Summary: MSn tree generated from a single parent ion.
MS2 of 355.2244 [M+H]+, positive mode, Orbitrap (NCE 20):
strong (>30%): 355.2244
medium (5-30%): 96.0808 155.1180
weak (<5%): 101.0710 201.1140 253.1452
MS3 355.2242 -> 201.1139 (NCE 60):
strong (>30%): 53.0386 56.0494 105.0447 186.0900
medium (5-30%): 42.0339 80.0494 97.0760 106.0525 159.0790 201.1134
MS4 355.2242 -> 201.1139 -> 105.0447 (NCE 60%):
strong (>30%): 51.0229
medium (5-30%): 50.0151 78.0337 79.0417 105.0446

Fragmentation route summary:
C19H27N6O+ -(C8H14N2O)-> C11H13N4+ -(C5H8N2)-> C6H5N2+
Q: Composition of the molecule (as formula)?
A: C19H26N6O
Q: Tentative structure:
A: CCc1cc(NC2CCN(CC(=O)NC)CC2)nc(-c2ccncc2)n1
